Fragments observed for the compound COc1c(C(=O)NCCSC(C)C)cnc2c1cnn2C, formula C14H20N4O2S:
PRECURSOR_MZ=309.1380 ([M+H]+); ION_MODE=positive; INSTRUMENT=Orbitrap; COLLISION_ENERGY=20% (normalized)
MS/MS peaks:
strong (>30%): 190.0610 [C9H8N3O2+] 219.0878 [C10H11N4O2+]
medium (5-30%): 75.0262 [C3H7S+] 309.1382 [C14H21N4O2S+]
weak (<5%): 175.0617 [C8H7N4O+]
